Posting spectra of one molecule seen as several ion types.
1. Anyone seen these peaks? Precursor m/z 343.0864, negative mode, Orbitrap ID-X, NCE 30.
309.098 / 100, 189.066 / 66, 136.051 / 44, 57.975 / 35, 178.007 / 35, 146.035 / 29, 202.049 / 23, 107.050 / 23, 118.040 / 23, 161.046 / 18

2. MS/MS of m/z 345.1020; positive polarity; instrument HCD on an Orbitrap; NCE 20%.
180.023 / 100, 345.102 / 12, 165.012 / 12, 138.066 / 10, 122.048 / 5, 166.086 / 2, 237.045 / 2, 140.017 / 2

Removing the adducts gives 344.0937 from 343.0864 as [M-H]-, 344.0947 from 345.1020 as [M+H]+.
{"formula": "C16H16N4O3S", "fragments": "from the [M-H]- precursor, 178.007 C7H4N3OS-; 136.051 C6H6N3O-; 118.040 C6H4N3-; 107.050 C7H7O-; 57.975 CNS-", "smiles": "Cc1cccc(OCC(=O)NC(=S)NNC(=O)c2ccncc2)c1"}
